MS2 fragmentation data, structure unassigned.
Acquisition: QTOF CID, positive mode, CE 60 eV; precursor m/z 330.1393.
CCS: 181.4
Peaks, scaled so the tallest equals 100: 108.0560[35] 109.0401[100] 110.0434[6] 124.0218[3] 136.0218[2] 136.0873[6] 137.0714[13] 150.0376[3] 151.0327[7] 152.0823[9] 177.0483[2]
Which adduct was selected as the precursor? [M+H]+. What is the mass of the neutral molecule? 329.1310. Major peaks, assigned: 152.0823 C7H10N3O+; 151.0327 C7H7N2S+; 137.0714 C7H9N2O+; 136.0873 C7H10N3+; 109.0401 C5H5N2O+; 108.0560 C5H6N3+. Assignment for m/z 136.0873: C7H10N3+. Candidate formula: C16H19N5OS. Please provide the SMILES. CCn1nc(C)cc1C(=O)NCCNc1nc2ccccc2s1.
